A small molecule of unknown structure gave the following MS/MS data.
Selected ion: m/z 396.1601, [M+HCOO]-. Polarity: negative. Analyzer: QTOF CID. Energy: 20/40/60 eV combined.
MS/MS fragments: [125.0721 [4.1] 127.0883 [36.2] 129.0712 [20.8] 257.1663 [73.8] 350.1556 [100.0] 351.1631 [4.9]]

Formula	C17H25N3O3S
Smiles	C1CN(S(=O)(=O)NC)CCC1C(=O)NC1CCc2cc(C)ccc21
